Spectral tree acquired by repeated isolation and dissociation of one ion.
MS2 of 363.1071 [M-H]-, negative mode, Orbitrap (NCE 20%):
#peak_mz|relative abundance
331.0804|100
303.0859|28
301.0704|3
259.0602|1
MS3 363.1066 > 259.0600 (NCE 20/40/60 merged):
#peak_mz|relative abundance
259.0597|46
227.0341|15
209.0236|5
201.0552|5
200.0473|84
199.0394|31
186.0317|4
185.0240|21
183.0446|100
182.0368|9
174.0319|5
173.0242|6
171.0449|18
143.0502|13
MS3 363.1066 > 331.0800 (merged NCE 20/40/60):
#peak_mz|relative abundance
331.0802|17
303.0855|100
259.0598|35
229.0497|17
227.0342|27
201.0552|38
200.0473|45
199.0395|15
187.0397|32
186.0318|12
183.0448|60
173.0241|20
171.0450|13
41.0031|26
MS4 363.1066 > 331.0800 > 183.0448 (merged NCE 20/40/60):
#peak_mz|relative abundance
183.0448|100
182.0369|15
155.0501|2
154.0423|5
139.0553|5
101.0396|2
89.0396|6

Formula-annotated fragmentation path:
C18H19O8- -(C4H8O3)-> C14H11O5-
C18H19O8- -(CH4O)-> C17H15O7- -(C5H8O5)-> C12H7O2-
1. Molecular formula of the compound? C18H20O8
2. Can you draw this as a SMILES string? COC(=O)CC1CC2(C(=O)c3c(O)cccc3C2(O)C(=O)OC)C(C)O1
